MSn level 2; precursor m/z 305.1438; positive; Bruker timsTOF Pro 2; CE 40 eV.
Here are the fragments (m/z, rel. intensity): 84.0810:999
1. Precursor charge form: [M+H]+
2. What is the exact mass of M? 304.1358
3. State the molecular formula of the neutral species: C15H20N4OS
4. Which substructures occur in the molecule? amide, secondary amine, piperidine, thiophene, pyrazole
5. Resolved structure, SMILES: O=C(NCCc1ccsc1)c1ccn(C2CCCNC2)n1
